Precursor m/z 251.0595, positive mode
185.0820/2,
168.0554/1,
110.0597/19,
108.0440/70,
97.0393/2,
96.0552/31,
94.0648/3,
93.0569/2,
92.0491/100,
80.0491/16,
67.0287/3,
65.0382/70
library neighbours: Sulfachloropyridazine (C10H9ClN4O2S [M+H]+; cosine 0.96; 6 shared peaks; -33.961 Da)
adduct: [M+H]+
formula: C10H10N4O2S
fragments: 96.0552 C4H6N3+; 92.0491 C6H6N+
rdbe: 8
class: Benzenesulfonamides
groups: aniline nitrogen; sulfonamide; benzene ring; pyrimidine
smiles: Nc1ccc(S(=O)(=O)Nc2ncccn2)cc1
name: sulfadiazine
instrument: Orbitrap ID-X
collision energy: 60% (normalized)
